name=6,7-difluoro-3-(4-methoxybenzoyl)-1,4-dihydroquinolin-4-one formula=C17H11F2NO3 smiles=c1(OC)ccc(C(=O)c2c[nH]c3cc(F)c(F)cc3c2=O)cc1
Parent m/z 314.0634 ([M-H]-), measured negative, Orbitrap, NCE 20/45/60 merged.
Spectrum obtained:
243.049: 4, 270.036: 17 = C15H6F2NO2-, 271.044: 6 = C15H7F2NO2-, 282.036: 3 = C16H6F2NO2-, 298.031: 83 = C16H6F2NO3-,
299.039: 8 = C16H7F2NO3-, 314.062: 100 = C17H10F2NO3-
